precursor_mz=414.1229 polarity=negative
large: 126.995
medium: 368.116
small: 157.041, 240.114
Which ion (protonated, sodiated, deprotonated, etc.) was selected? [M+HCOO]-. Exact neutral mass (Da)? 369.1244. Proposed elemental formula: C20H20ClN3O2. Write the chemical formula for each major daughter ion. 368.116 C20H19ClN3O2-, 240.114 C14H14N3O-, 126.995 C6H4ClO-. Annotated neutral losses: CH2O2 (formic acid from the adduct) to 368.116. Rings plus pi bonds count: 12. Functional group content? amide, aniline nitrogen, nitrile, benzene ring, piperidine, aryl chloride. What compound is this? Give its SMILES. O(c1ccccc1Cl)C1CCN(C(=O)CNc2cccc(C#N)c2)CC1. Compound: 3-({2-[4-(2-chlorophenoxy)piperidin-1-yl]-2-oxoethyl}amino)benzonitrile. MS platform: Bruker timsTOF Pro 2. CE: 20 eV. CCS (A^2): 211.8.
